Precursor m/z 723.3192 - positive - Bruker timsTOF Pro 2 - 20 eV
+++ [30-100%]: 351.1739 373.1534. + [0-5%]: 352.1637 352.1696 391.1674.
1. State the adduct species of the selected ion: [2M+Na]+
2. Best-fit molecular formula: C18H23FN2O4
3. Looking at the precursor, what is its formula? C36H46F2N4NaO8+
